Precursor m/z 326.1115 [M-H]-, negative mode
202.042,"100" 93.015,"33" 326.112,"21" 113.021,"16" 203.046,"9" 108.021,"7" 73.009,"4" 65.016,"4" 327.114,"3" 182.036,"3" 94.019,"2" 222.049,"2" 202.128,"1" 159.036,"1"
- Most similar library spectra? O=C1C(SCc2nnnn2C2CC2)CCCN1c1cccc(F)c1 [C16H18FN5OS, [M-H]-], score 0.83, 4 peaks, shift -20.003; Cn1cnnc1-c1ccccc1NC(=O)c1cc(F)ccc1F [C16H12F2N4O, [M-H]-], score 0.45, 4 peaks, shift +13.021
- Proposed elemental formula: C18H15F2N3O
- Which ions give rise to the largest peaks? 202.042 C10H5FN3O-, 113.021 C6H3F2-, 108.021 C4H2N3O-
- Anyone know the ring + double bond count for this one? 12
- Putative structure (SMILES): O=C(Nc1ccnn1CCc1ccccc1)c1ccc(F)cc1F
- MS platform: Bruker timsTOF Pro 2
- CE: 20/40/60 eV combined
- Collision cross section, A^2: 175.2
